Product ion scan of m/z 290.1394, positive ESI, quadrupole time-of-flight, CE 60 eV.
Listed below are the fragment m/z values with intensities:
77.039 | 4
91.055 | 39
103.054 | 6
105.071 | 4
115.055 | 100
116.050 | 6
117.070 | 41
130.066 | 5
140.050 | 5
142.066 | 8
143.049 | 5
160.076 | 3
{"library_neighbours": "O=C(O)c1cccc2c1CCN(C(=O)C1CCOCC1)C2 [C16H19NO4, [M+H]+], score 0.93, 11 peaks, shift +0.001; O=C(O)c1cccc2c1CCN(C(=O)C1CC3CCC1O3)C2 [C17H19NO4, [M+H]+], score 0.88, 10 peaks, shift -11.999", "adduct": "[M+H]+", "neutral_mass": "289.1314", "formula": "C16H19NO4", "fragments": "117.070 C9H9+; 115.055 C9H7+; 91.055 C7H7+", "diagnostic_ions": "91.055 = benzyl/tropylium, 77.039 = phenyl", "name": "2-(oxane-3-carbonyl)-1,2,3,4-tetrahydroisoquinoline-5-carboxylic acid", "smiles": "C1CCOCC1C(=O)N1CCc2c(cccc2C(=O)O)C1"}
